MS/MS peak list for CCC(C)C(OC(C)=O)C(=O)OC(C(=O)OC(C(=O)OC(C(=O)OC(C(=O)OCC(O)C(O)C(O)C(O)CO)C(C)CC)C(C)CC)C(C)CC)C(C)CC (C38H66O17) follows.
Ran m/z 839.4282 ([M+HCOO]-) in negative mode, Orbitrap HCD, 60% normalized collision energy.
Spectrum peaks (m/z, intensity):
59.014:10[C2H3O2-] 113.061:12[C6H9O2-] 131.071:100[C6H11O3-] 173.082:44[C8H13O4-]
